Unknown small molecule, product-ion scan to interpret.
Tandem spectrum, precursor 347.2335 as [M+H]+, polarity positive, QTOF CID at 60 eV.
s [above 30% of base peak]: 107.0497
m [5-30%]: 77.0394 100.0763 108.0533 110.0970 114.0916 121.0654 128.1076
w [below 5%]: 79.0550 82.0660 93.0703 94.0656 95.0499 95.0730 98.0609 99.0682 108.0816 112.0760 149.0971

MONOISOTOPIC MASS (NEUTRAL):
346.2256
Fragmentation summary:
128.1076 C7H14NO+, 107.0497 C7H7O+, 77.0394 C6H5+
Fragment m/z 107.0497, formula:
C7H7O+
Lost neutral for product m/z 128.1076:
C13H17NO2
Give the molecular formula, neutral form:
C20H30N2O3
What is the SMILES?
CN1CCC2(CC1)CN(C(=O)C(C)(C)Cc1ccc(O)cc1)CCO2
